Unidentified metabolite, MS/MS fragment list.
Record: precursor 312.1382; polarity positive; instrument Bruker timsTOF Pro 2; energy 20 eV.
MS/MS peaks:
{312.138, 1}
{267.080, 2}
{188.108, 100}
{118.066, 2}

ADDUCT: [M+H]+
NEUTRAL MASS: 311.1304
PRECURSOR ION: C14H22N3O3S+
FRAGMENTS: 188.108 C12H14NO+
FORMULA: C14H21N3O3S
RDBE: 6
GROUPS: lactam, sulfonamide, benzene ring
SMILES: CN(C)S(=O)(=O)NCc1ccc(CN2CCCC2=O)cc1
